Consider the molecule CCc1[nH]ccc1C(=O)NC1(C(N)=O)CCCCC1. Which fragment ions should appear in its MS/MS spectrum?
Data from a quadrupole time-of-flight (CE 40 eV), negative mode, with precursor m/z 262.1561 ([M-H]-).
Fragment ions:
ProductMz: 94.066, 104.037, 119.062, 124.076, 141.103, 167.082, 244.146
Int.: 100, 3, 12, 9, 86, 8, 2
Ion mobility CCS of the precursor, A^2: 165.3
